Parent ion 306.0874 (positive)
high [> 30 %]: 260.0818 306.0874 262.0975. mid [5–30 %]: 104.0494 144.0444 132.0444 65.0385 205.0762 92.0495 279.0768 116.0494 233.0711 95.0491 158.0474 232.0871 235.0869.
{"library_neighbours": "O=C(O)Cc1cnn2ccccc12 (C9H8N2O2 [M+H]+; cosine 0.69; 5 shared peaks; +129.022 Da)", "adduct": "[M+H]+", "neutral_mass": "305.0800", "formula": "C17H11N3O3", "precursor_ion": "C17H12N3O3+", "fragments": "262.0975 C16H12N3O+, 260.0818 C16H10N3O+, 232.0871 C15H10N3+, 104.0494 C7H6N+, 95.0491 C6H7O+, 92.0495 C6H6N+", "neutral_losses": "CO2 (carbon dioxide) to 262.0975; CH2O2 (formic acid (or H2O + CO)) to 260.0818", "class": "Benzenoids > Benzene and substituted derivatives > Benzoic acids and derivatives", "groups": "carboxylic acid; aniline nitrogen; benzene ring; furan; pyrimidine", "smiles": "O=C(O)c1cccc(Nc2ncnc3c2oc2ccccc23)c1", "instrument": "Orbitrap ID-X", "collision_energy": "NCE 60%"}
